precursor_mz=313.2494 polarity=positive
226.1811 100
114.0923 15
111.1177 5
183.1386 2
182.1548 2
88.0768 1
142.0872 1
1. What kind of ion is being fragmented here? [M+H]+
2. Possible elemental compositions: C17H32N2O3 (+2.7 ppm), C10H29FN8O2 (+7.6 ppm), C12H30F2N6O (-8.9 ppm); 5 CHNOPSFCl formulas within 10 ppm
3. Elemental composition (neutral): C17H32N2O3
4. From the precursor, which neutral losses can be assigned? C4H9NO (morpholine) to 226.1811
5. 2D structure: CC1(C)CCCCC1C(=O)N(CCO)CCN1CCOCC1
6. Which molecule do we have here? N-(2-hydroxyethyl)-2,2-dimethyl-N-[2-(morpholin-4-yl)ethyl]cyclohexane-1-carboxamide
7. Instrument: Bruker timsTOF Pro 2
8. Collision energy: 40 eV
9. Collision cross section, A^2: 175.9
